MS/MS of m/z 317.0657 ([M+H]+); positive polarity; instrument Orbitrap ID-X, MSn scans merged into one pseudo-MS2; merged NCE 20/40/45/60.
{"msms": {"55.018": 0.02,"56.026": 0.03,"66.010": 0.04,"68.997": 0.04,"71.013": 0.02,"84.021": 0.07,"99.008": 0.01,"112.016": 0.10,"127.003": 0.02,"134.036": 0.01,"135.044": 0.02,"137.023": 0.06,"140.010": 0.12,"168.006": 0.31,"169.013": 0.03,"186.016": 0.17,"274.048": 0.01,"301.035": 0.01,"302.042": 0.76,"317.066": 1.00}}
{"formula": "C16H12O7", "precursor_ion": "C16H13O7+", "fragments": "302.042 C15H10O7+", "np_class": "Shikimates and Phenylpropanoids > Flavonoids", "smiles": "COc1c(O)cc2oc(-c3ccc(O)c(O)c3)cc(=O)c2c1O", "name": "6-Methoxyluteolin", "main_family": "Asteraceae"}
